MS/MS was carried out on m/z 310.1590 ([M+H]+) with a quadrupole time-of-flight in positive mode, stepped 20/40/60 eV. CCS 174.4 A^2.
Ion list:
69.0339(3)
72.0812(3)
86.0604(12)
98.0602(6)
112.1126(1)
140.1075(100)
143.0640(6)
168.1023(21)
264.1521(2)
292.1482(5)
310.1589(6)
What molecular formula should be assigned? C15H23N3O2S. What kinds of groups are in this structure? amide, lactam, thiazole. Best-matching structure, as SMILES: n1cc(C(C)C)sc1NC(=O)C(C(C)C)N1CCCC1=O. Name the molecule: 3-methyl-2-(2-oxopyrrolidin-1-yl)-N-[5-(propan-2-yl)-1,3-thiazol-2-yl]butanamide.
